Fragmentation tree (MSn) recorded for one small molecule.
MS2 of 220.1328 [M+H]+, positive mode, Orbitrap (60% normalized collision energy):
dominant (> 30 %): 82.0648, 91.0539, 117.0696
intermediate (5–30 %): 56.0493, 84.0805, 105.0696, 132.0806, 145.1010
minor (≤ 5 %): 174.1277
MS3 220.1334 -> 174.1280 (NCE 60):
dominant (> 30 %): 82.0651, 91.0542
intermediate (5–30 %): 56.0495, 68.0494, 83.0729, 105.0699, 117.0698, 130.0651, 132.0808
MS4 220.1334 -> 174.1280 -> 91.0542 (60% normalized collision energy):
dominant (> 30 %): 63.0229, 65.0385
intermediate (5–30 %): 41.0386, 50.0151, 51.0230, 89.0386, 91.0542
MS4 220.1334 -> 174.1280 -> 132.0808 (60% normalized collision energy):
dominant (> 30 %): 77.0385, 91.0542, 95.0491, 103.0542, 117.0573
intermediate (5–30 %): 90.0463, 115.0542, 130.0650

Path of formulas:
C13H18NO2+ -(CH2O2)-> C12H16N+ -(C5H9N)-> C7H7+
C13H18NO2+ -(CH2O2)-> C12H16N+ -(C3H6)-> C9H10N+
{"formula": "C13H17NO2", "smiles": "c1(C(C(=O)O)C2CCNCC2)ccccc1", "name": "a-Phenyl-4-piperidineacetic acid"}
